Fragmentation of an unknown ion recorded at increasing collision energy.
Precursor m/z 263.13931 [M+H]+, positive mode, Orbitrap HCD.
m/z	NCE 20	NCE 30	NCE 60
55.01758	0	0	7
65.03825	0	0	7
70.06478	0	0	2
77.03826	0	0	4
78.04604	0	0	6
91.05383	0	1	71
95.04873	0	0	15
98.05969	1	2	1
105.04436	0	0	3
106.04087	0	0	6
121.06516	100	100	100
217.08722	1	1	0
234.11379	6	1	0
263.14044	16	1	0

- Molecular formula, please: C14H18N2O3
- Canonical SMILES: COc1cccc(CNC(=O)C2CCC(=O)NC2)c1
